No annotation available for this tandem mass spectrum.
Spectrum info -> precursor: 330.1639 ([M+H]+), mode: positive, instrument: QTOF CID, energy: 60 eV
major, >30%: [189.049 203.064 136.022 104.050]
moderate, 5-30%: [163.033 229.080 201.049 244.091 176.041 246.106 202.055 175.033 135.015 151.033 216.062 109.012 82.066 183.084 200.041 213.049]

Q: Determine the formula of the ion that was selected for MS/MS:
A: C18H24N3OS+
Q: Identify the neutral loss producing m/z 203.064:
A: C7H13NO
Q: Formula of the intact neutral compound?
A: C18H23N3OS
Q: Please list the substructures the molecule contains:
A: amide; pyridine; piperidine; thiazole
Q: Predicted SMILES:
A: CCCCC(=O)N1CCC(c2nc(-c3ccncc3)cs2)CC1
